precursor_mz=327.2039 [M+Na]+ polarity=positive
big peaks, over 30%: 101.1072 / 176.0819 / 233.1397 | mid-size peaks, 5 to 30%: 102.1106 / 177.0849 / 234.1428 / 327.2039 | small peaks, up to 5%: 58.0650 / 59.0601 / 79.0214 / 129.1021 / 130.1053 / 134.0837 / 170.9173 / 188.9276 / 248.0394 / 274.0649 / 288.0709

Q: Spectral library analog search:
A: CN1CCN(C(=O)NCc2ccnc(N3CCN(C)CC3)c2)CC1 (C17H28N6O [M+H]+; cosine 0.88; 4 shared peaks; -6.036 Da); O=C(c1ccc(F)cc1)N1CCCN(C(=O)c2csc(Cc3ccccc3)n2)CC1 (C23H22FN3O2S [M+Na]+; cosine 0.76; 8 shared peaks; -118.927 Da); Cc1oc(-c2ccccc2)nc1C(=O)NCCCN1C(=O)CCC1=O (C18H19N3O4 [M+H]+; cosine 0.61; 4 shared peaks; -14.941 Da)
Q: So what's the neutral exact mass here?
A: 304.2151
Q: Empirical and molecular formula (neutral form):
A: C18H28N2O2
Q: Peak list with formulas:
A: 129.1021 C6H13N2O+, 101.1072 C5H13N2+, 58.0650 C3H8N+
Q: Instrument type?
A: Orbitrap ID-X
Q: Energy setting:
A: 30% (normalized)
